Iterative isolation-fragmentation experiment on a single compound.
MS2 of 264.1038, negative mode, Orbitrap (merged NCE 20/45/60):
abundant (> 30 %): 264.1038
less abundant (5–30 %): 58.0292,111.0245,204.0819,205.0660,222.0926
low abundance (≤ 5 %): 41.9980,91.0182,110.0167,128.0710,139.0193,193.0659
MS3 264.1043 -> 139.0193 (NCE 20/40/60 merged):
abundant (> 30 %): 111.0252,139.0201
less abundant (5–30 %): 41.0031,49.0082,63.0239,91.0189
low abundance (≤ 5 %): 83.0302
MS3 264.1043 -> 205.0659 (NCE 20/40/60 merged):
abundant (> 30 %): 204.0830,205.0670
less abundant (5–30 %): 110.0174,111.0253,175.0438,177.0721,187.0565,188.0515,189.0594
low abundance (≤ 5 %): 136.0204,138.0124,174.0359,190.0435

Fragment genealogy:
C14H15FNO3- -(C2H5NO)-> C12H10FO2-
{"adduct": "[M-H]-", "formula": "C14H16FNO3", "smiles": "CC(=O)N1CCC(C(=O)c2cc(F)ccc2O)CC1"}
